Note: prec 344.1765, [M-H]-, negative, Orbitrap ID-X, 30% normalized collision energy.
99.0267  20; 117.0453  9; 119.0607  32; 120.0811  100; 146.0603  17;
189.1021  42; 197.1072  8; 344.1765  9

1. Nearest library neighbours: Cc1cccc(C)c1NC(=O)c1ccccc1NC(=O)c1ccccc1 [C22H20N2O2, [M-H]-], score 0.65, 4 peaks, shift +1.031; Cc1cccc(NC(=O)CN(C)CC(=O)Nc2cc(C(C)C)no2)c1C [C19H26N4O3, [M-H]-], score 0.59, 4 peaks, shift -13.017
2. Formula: C22H23N3O
3. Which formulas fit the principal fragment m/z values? 189.1021 C11H13N2O-, 146.0603 C9H8NO-, 120.0811 C8H10N-, 119.0607 C7H7N2-, 117.0453 C7H5N2-
4. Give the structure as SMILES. Cc1ccc(NC(=O)N2CCn3cccc3C2c2ccccc2)cc1C
